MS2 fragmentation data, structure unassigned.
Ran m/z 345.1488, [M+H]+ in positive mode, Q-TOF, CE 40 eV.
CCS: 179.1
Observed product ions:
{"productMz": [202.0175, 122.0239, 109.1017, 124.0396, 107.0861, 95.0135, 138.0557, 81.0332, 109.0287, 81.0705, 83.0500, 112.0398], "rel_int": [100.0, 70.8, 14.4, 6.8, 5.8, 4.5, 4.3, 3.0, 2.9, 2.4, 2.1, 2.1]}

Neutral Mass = 344.1406
Precursor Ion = C15H25N2O5S+
Fragments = 202.0175 C7H8NO4S+, 122.0239 C6H4NO2+, 109.1017 C8H13+
Formula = C15H24N2O5S
Rdbe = 5
Groups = amide, alcohol, sulfonamide, furan
Smiles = CS(=O)(=O)NCc1ccc(C(=O)NCC2CCCC(CO)C2)o1
